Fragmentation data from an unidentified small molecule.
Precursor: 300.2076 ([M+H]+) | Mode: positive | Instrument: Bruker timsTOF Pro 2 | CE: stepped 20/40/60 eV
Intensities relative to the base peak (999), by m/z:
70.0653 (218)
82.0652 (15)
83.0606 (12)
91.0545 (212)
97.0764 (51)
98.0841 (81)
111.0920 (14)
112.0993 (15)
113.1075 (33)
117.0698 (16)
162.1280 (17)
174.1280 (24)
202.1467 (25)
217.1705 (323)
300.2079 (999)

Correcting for [M+H]+, the parent compound comes out at 300.2076 - 1.0073 = 299.2003 Da.
Formula: C18H25N3O, +1.9 ppm, RDBE 8 (one of 11 candidates at 10 ppm).
Subformula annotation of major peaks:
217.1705 C14H21N2+, loss of C4H5NO
113.1075 C6H13N2+, loss of C12H13NO
98.0841 C5H10N2+, loss of C13H16NO
97.0764 C5H9N2+, loss of C13H17NO
91.0545 C7H7+, loss of C11H19N3O; benzyl/tropylium
70.0653 C4H8N+, loss of C14H18N2O
The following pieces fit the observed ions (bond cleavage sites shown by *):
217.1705 *CN1CCN(CCCc2ccccc2)CC1
91.0545 *Cc1ccccc1
Annotation: Cc1cc(CN2CCN(CCCc3ccccc3)CC2)no1, C18H25N3O
